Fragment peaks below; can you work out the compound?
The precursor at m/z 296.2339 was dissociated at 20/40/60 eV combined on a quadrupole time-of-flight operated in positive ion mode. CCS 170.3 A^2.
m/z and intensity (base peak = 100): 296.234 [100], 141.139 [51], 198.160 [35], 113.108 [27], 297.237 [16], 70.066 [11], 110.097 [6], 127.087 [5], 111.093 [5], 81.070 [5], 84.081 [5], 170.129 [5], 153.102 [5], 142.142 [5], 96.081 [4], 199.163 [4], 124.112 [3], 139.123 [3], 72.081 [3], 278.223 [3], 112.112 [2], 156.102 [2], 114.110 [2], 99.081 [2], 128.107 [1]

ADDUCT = [M+H]+
NEUTRAL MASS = 295.2260
PRECURSOR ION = C16H30N3O2+
FRAGMENTS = 198.160 C10H20N3O+; 141.139 C8H17N2+; 127.087 C6H11N2O+; 113.108 C6H13N2+; 111.093 C6H11N2+; 110.097 C7H12N+; 81.070 C6H9+; 70.066 C4H8N+
DIAGNOSTIC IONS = 70.066 = pyrrolinium (proline/pyrrolidine immonium)
FORMULA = C16H29N3O2
RDBE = 4
GROUPS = amide, tertiary amine, pyrrolidine
SMILES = CC(C)CCC(=O)NCC(=O)N1CCC(N2CCCC2)C1
